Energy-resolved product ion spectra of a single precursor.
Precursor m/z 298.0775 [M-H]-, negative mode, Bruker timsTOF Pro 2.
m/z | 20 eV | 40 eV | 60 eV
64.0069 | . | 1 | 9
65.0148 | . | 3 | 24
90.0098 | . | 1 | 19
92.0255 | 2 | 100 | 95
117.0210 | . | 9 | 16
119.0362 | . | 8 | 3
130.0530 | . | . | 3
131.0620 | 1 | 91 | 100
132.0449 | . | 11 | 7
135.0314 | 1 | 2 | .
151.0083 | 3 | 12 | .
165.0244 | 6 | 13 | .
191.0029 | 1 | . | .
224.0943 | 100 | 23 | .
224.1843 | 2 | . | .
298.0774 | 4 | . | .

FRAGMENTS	165.0244 C6H5N4S-, 151.0083 C5H3N4S-, 132.0449 C8H6NO-, 117.0210 C5HN4-, 92.0255 C4H2N3-, 90.0098 C4N3-
FORMULA	C14H13N5OS
SMILES	c1(SCC(=O)Nc2cccc(C)c2)ncc(C#N)c(N)n1
